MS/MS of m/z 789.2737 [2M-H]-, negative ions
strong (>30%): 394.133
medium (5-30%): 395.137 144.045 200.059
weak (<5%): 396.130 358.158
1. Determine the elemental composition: C22H22ClN3O2
2. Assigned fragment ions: 394.133 C22H21ClN3O2-; 144.045 C9H6NO-
3. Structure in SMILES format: c1ccc2cc(C(=O)NCC(c3ccccc3Cl)N3CCCC3)[nH]c(=O)c2c1
4. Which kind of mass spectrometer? Bruker timsTOF Pro 2
5. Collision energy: 20/40/60 eV combined
6. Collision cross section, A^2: 265.7
